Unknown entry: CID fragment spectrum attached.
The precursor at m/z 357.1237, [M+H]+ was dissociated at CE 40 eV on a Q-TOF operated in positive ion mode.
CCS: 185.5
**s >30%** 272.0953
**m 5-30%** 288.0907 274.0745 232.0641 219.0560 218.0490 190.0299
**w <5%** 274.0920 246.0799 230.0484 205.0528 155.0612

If [M+H]+ is correct, the neutral compound is 357.1237 - 1.0073 = 356.1164 Da.
Accurate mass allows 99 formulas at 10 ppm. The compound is C17H17ClN6O (+3.3 ppm, 12 rings plus double bonds).
Assigned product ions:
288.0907 C15H15ClN3O+, loss of C2H3N3
274.0745 C14H13ClN3O+, loss of C3H5N3
272.0953 C15H15ClN3+, loss of C2H3N3O
246.0799 C13H13ClN3+, loss of C4H5N3O
232.0641 C12H11ClN3+, loss of C5H7N3O
219.0560 C14H7N2O+, loss of C3H11ClN4
218.0490 C11H9ClN3+, loss of C6H9N3O
Fragment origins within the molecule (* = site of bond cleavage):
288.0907 *CC1(O)CCN(c2ccnc(-c3cccc(Cl)c3)n2)C1
274.0745 *C1(O)CCN(c2ccnc(-c3cccc(Cl)c3)n2)C1
272.0953 *CC1(*)CCN(c2ccnc(-c3cccc(Cl)c3)n2)C1
246.0799 *CCN(C*)c1ccnc(-c2cccc(Cl)c2)n1
The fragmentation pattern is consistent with OC1(Cn2ccnn2)CCN(c2ccnc(-c3cccc(Cl)c3)n2)C1, formula C17H17ClN6O.
